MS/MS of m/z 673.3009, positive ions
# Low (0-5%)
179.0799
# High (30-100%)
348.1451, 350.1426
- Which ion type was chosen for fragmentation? [2M+Na]+
- Exact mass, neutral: 325.1557
- Give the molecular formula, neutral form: C16H24ClN3O2
- Which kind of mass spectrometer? Bruker timsTOF Pro 2
- CE: 40 eV
- CCS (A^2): 261.9
